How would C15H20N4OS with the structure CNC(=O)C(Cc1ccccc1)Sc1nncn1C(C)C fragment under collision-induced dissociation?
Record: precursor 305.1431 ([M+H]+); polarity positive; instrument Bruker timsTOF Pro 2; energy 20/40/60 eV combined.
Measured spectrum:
MAJOR [>30%]: m/z 204.059, 274.101
MODERATE [5-30%]: m/z 77.038, 79.054, 91.054, 102.012, 103.054, 105.070, 131.050, 134.097, 135.027, 162.092, 232.054, 276.099, 305.143
MINOR [<5%]: m/z 70.040, 118.065, 120.081, 170.072, 206.056
